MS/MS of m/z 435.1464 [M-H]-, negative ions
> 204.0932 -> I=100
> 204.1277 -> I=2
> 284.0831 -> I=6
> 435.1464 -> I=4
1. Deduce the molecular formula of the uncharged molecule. C23H21FN4O4
2. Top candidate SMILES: CCc1c(-c2ccc(F)cc2)nn2c1NC(=O)C2CC(=O)Nc1ccccc1C(=O)OC
3. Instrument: Orbitrap ID-X
4. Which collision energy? NCE 20%
